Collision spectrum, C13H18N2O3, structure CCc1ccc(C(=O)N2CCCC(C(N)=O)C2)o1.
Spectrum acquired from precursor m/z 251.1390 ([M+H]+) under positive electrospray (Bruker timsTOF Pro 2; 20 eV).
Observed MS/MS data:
large, above 30% of base peak	123.045 155.082 234.113
medium, 5-30%	94.066 127.087 138.055 206.118 251.139
Collision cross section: 155.6
